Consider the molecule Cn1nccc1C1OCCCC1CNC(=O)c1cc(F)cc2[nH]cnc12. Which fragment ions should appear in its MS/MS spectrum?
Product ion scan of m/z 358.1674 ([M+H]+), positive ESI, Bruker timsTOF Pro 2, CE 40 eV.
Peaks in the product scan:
95.0607	59
135.0352	36
135.0913	41
149.1078	30
163.0309	999
167.1188	474
179.1186	134
192.0567	43
